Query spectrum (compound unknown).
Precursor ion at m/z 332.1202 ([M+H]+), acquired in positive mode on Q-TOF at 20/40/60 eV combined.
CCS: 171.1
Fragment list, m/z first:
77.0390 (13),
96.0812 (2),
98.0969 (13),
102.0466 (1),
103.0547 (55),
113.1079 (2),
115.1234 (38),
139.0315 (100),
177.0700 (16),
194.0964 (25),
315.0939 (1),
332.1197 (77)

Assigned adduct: [M+H]+. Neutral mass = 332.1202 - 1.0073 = 331.1129 Da.
My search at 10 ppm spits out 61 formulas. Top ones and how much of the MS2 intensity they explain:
C17H15F2N3O2 -0.9 ppm, 100%
C14H22ClN3O2S +2.4 ppm, 100%
C20H17N3S -4.2 ppm, 100%
Coverage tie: C14H22ClN3O2S and C20H17N3S. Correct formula C14H22ClN3O2S, mass error +2.4 ppm, RDBE 5.
Product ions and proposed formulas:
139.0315 C8H8Cl+, loss of C6H15N3O2S
115.1234 C6H15N2+, loss of C8H8ClNO2S
103.0547 C8H7+, loss of C6H16ClN3O2S
98.0969 C6H12N+, loss of C8H11ClN2O2S
77.0390 C6H5+, loss of C8H18ClN3O2S; phenyl
Bond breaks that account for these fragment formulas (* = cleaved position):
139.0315 *C(C)c1ccccc1Cl
115.1234 *NCC1CCCN(*)C1
103.0547 *c1ccccc1C(*)C
98.0969 *CC1CCCN(*)C1
Answer: C14H22ClN3O2S, NS(=O)(=O)NCC1CCCN(C(C)c2ccccc2Cl)C1
